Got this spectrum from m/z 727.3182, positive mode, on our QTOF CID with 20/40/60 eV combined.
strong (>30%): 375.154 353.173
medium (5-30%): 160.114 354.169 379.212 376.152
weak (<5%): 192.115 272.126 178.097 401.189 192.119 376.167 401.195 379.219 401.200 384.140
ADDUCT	[2M+Na]+
NEUTRAL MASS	352.1648
FORMULA	C18H20N6O2
PRECURSOR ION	C36H40N12NaO4+
SMILES	CN1C(=O)CCC(NC(=O)c2n[nH]c3ccccc23)C1c1cncn1C
